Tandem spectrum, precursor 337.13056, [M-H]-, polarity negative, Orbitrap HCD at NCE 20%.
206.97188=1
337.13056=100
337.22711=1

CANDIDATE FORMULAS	C18H18N4O3 (-0.2 ppm), C10H20ClFN8O2 (-1.0 ppm), C13H21F3N4OS (-2.9 ppm), C13H27ClN4S2 (+3.8 ppm), C15H24F2O4S (+4.4 ppm); 27 CHNOPSFCl formulas within 5 ppm
FORMULA	C18H18N4O3
PRECURSOR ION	C18H17N4O3-
RDBE	12
